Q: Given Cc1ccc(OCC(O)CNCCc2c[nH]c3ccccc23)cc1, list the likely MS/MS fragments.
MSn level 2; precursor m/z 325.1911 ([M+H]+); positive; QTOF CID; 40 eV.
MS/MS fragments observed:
{117.0705, 6}
{127.0548, 3}
{132.0812, 3}
{143.0735, 6}
{144.0818, 100}
CCS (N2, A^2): 176.7
